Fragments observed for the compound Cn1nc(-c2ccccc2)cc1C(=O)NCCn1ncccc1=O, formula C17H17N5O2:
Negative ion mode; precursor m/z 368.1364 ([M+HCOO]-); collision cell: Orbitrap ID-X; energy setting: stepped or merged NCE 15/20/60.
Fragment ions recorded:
<m_z>44.9977 95.0244 322.1301</m_z>
<height>100 62 51</height>
<ann>"" "C4H3N2O-" "C17H16N5O2-"</ann>
